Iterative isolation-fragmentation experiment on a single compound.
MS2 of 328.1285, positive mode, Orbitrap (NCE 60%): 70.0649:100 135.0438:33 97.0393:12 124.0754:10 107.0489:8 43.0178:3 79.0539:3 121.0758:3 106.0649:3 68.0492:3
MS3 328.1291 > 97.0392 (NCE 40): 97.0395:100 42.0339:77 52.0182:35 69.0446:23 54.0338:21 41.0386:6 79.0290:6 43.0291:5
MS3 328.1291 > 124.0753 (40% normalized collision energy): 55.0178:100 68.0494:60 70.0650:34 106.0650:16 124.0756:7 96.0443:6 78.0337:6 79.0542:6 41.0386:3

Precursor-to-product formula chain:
C17H18N3O4+ -(C13H13NO3)-> C4H5N2O+
C17H18N3O4+ -(C10H8N2O3)-> C7H10NO+
- Name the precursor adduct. [M+H]+
- Molecular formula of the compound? C17H17N3O4
- Any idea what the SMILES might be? c1cccc2c1OC(C(=O)N1CCC(Oc3cccnn3)C1)CO2
